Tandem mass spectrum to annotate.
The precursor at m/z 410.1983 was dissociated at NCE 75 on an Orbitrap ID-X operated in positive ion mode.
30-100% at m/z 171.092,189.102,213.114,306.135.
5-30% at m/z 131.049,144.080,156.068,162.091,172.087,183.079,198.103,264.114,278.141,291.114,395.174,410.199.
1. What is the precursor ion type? [M+H]+
2. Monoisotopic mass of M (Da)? 409.1903
3. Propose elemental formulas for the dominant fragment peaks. 395.174 C24H21N5O+; 306.135 C17H16N5O+; 198.103 C12H12N3+; 171.092 C11H11N2+; 156.068 C10H8N2+
4. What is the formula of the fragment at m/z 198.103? C12H12N3+
5. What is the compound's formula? C25H23N5O
6. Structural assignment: CCc1ccc2nc(Nc3ncc4c(n3)CC(c3ccccc3)CC4=O)nc(C)c2c1
